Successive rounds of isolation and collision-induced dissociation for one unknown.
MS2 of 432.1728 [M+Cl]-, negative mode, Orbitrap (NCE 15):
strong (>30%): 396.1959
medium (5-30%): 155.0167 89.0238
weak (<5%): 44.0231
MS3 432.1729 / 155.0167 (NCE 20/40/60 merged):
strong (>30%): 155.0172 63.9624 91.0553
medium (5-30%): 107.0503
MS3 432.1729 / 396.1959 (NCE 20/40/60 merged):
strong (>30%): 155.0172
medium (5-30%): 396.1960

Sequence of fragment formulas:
C19H31ClN3O4S-, minus C12H24ClN3O2 gives C7H7O2S-
C19H31ClN3O4S-, minus ClH gives C19H30N3O4S-
Q: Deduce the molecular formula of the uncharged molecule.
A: C19H31N3O4S
Q: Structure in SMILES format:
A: c1cc(S(=O)(=O)NC(C(=O)NCC2(C)CCN(C)CC2)C(C)O)ccc1C
